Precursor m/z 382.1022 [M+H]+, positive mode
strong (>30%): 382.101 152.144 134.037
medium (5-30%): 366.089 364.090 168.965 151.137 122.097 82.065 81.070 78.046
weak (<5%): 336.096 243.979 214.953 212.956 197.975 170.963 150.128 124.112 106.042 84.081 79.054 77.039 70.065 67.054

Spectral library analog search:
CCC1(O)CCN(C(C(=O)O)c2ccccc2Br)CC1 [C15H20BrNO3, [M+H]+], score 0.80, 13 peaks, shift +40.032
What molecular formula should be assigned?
C18H24BrNO3
Do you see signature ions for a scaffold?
84.081 = tetrahydropyridinium (piperidine type)
Deduced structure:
O=C(O)C(c1ccccc1Br)N1CCC(O)C(C2CCCC2)C1
Which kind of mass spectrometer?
Bruker timsTOF Pro 2
Which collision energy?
stepped 20/40/60 eV
Collision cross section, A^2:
180.4
